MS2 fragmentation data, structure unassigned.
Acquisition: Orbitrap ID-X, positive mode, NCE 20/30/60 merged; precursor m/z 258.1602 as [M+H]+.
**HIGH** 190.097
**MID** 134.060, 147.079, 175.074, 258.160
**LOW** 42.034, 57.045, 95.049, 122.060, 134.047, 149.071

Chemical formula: C15H19N3O
Enter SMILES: COc1ccc(-c2nc(C)nn2C2CCCC2)cc1
